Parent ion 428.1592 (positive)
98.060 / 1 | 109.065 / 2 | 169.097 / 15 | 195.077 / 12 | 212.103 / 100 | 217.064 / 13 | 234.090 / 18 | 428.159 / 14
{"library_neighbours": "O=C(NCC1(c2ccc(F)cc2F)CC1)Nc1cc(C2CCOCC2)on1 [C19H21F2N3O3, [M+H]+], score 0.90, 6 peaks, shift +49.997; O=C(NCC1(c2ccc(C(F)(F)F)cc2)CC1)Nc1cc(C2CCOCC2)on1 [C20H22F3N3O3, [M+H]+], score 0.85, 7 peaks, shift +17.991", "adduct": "[M+H]+", "formula": "C20H21F4N3O3", "fragments": "234.090 C11H12F4N+; 217.064 C11H9F4+; 212.103 C9H14N3O3+; 195.077 C9H11N2O3+; 169.097 C8H13N2O2+", "smiles": "N(C(=O)NCC1(c2cc(F)cc(C(F)(F)F)c2)CC1)c1cc(C2CCOCC2)on1", "name": "3-({1-[3-fluoro-5-(trifluoromethyl)phenyl]cyclopropyl}methyl)-1-[5-(oxan-4-yl)-1,2-oxazol-3-yl]urea", "instrument": "Orbitrap ID-X", "collision_energy": "20% (normalized)"}
